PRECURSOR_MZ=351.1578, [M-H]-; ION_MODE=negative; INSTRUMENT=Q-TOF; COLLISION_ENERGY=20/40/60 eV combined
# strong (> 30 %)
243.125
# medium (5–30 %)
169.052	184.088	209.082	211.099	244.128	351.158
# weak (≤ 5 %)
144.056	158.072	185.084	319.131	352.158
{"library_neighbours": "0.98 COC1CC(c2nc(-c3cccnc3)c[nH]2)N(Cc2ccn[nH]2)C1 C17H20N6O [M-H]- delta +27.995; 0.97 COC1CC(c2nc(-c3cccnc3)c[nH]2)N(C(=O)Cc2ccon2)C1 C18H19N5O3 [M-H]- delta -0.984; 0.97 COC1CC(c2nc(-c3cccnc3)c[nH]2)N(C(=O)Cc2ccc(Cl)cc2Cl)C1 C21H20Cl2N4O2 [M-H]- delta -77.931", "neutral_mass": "352.1648", "formula": "C18H20N6O2", "fragments": "243.125 C13H15N4O-, 211.099 C12H11N4-, 184.088 C11H10N3-", "rdbe": "12", "smiles": "COC1CC(c2nc(-c3cccnc3)c[nH]2)N(C(=O)Cc2ccn[nH]2)C1"}
